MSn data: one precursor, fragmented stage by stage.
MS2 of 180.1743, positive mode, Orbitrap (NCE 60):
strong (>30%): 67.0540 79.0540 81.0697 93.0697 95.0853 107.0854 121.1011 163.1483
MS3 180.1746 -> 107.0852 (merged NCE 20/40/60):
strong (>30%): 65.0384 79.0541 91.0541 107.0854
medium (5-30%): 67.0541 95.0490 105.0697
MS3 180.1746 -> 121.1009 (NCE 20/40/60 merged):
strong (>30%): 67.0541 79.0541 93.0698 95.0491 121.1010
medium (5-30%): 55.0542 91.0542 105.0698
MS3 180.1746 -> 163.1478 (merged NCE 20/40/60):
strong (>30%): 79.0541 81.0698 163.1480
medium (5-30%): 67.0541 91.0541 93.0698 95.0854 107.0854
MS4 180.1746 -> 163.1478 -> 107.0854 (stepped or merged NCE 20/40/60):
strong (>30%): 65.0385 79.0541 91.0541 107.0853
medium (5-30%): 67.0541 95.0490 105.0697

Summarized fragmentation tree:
C12H22N+ -(C4H11N)-> C8H11+
C12H22N+ -(C3H9N)-> C9H13+
C12H22N+ -(H3N)-> C12H19+ -(C4H8)-> C8H11+
- Which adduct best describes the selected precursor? [M+H]+
- Formula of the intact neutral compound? C12H21N
- Which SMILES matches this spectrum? CC(N)C12CC3CC(CC(C3)C1)C2
- Identify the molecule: rimantadine
